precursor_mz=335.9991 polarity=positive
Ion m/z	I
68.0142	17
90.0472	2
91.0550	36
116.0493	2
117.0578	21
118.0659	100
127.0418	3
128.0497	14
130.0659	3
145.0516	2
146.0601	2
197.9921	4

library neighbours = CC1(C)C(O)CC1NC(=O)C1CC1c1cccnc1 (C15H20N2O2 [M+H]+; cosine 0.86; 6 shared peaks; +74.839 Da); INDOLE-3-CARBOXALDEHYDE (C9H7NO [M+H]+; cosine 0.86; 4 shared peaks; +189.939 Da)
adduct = [M+H]+
neutral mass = 334.9906
formula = C13H10BrN3O3
fragments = 197.9921 C8H9BrN+, 128.0497 C9H6N+, 118.0659 C8H8N+, 117.0578 C8H7N+, 91.0550 C7H7+, 68.0142 C3H2NO+
groups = amide, benzene ring, aryl bromide
smiles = n1oc(C(=O)N2CCc3cccc(Br)c32)cc1C(N)=O
instrument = Bruker timsTOF Pro 2
collision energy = 60 eV
ccs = 163.9
